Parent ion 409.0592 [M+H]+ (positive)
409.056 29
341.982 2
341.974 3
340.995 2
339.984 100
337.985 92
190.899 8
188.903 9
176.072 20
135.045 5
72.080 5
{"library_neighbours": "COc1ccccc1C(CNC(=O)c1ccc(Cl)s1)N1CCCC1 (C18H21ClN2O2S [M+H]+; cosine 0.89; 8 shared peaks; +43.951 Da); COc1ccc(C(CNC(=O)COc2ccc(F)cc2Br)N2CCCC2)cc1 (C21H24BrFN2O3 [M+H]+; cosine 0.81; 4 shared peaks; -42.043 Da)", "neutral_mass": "408.0507", "formula": "C18H21BrN2O2S", "precursor_ion": "C18H22BrN2O2S+", "fragments": "337.985 C14H13BrNO2S+, 188.903 C5H2BrOS+, 176.072 C10H10NO2+, 72.080 C4H10N+", "groups": "amide, methoxy, tertiary amine, benzene ring, pyrrolidine, thiophene, aryl bromide", "smiles": "COc1ccccc1C(CNC(=O)c1ccc(Br)s1)N1CCCC1", "instrument": "Bruker timsTOF Pro 2", "collision_energy": "20 eV", "ccs": "186.6"}
